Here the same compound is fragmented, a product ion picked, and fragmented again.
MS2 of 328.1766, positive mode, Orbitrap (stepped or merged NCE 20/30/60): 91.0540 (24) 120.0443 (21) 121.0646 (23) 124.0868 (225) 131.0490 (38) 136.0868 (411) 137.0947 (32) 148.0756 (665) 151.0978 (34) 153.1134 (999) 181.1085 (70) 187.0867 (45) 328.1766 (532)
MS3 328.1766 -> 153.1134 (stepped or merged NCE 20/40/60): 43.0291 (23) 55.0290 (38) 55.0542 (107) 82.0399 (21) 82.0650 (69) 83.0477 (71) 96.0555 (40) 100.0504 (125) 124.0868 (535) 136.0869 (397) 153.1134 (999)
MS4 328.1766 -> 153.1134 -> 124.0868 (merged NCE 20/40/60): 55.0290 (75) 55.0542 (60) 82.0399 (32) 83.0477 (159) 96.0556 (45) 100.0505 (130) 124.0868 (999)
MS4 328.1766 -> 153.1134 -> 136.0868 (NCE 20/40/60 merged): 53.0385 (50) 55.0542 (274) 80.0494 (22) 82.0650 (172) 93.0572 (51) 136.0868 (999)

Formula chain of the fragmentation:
C17H22N5O2+ -(C10H9NO2)-> C7H13N4+ -(CH3N)-> C6H10N3+
C17H22N5O2+ -(C10H9NO2)-> C7H13N4+ -(H3N)-> C7H10N3+
ADDUCT: [M+H]+
FORMULA: C17H21N5O2
SMILES: O=C(NCc1nnc2n1CCCC2)C1NCCOc2ccccc21
